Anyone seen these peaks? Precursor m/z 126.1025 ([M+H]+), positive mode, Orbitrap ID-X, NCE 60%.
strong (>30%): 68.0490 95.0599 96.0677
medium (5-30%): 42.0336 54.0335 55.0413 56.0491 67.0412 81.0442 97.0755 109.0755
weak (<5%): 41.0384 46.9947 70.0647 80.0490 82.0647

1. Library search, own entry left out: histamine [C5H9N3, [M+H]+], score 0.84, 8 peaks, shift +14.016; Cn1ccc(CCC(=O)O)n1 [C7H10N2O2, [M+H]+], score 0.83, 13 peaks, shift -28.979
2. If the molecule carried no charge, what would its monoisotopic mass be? 125.0953
3. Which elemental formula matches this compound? C6H11N3
4. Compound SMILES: c1ncc(CCN)n1C
5. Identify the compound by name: 3-Methylhistamine
